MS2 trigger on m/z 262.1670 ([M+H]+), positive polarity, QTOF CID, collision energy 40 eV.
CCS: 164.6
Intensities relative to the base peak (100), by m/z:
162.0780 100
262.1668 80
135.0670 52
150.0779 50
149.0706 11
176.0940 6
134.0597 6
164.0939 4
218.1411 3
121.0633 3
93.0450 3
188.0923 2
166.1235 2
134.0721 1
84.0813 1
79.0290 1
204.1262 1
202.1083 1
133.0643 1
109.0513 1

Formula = C13H19N5O
Smiles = Cc1nnc2ccc(NCC3CC(C)OC3C)nn12
